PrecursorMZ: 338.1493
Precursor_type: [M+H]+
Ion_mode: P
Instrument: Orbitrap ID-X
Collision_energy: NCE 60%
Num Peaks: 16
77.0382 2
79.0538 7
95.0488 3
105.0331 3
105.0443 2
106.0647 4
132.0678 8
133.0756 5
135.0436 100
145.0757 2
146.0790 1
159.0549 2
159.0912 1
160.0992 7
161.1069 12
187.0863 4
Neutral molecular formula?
C19H19N3O3
Deduced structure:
CCn1cc(NC(=O)NCc2ccc3c(c2)OCO3)c2ccccc21
